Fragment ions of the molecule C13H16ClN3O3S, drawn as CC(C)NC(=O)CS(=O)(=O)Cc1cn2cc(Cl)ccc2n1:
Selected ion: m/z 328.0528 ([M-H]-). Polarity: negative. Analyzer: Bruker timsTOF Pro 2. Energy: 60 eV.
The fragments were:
+++ (over 30%):
63.9627 [O2S-] 78.9869 [CH3O2S-]
++ (5 to 30%):
151.0064 [C7H4ClN2-]
+ (up to 5%):
126.0098
